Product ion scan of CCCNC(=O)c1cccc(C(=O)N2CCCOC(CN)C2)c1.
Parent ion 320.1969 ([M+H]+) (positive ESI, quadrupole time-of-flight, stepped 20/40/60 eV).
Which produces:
strong (>30%): 190.087 [C11H12NO2+] 303.171 [C17H23N2O3+] 320.198 [C17H26N3O3+]
medium (5-30%): 92.050 [C6H6N+] 103.018 [C7H3O+] 120.045 [C7H6NO+] 133.029 [C8H5O2+] 162.092 [C10H12NO+] 247.145 [C14H19N2O2+]
weak (<5%): 75.023 [C6H3+] 77.039 [C6H5+] 105.034 [C7H5O+] 114.092 [C6H12NO+]
CCS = 187.0
